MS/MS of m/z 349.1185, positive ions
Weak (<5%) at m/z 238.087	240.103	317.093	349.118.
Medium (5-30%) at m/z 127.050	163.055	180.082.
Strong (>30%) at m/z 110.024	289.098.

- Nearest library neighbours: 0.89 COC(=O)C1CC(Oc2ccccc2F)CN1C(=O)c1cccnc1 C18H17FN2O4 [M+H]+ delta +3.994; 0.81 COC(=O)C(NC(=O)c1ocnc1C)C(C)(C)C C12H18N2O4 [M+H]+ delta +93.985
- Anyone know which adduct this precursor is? [M+H]+
- Molecular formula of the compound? C17H17FN2O5
- Structure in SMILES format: c1cccc(F)c1OC1CC(C(=O)OC)N(C(=O)c2cc(C)on2)C1
- Instrument: Orbitrap ID-X
- Energy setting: NCE 20
